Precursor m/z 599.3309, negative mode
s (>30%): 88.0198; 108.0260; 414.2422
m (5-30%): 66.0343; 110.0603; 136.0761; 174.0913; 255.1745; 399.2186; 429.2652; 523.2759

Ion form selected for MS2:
[M+HCOO]-
Which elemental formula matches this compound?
C33H44F2N2O3
Precursor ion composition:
C34H45F2N2O5-
Structure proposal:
CC1(C)CCC2(NC(=O)C(C)(F)F)CCC3(C)C(C(=O)C=C4C5(C)C=C(C#N)C(=O)C(C)(C)C5CCC43C)C2C1
Compound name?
Omaveloxolone
MS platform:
Orbitrap ID-X
Which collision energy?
NCE 60%
